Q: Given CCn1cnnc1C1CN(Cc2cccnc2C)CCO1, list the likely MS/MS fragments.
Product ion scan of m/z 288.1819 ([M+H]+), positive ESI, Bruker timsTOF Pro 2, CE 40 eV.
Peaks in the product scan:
- INTENSE (above 30% of base peak): 106.0655 [C7H8N+]
- MODERATE (5-30%): 183.1248 [C8H15N4O+] 108.0811 [C7H10N+] 79.0543 86.0601 [C4H8NO+] 112.0873 [C5H10N3+] 98.0715 [C4H8N3+] 77.0383 [C6H5+]
- FAINT (below 5%): 124.0878 [C6H10N3+] 128.0824 [C5H10N3O+] 93.0573 [C6H7N+] 78.0336 [C5H4N+]
CCS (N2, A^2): 160.8
